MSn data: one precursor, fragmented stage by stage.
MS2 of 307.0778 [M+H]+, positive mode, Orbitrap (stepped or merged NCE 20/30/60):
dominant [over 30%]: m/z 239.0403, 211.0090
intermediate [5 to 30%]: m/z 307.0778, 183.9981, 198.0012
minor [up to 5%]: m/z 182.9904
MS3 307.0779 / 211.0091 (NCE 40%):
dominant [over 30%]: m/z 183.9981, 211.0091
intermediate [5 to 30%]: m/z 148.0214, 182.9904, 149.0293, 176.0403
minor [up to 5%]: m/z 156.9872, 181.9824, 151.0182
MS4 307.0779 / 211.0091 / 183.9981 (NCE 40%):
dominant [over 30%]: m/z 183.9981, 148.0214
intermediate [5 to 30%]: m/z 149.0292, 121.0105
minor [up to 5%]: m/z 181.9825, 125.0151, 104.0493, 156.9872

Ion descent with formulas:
C14H16ClN4S+, minus C5H8N2 gives C9H8ClN2S+, minus CHN gives C8H7ClNS+
Q: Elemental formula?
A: C14H15ClN4S
Q: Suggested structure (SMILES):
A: Cc1cc(Cl)cc2sc(NCCCn3ccnc3)nc12
